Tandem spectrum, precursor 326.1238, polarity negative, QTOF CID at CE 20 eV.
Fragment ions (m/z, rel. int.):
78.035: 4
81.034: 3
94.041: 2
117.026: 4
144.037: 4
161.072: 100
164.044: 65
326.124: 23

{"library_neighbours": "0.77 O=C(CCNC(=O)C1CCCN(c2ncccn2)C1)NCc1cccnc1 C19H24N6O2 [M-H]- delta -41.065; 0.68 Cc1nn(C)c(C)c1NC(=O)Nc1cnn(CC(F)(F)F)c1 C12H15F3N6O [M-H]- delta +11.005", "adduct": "[M-H]-", "formula": "C14H16F3N5O", "fragments": "164.044 C5H5F3N3-; 161.072 C9H9N2O-; 144.037 C5H4F2N3-; 78.035 C5H4N-", "groups": "urea; pyridine; pyrazole; trifluoromethyl", "smiles": "CCC(NC(=O)Nc1cnn(CC(F)(F)F)c1)c1ccncc1"}
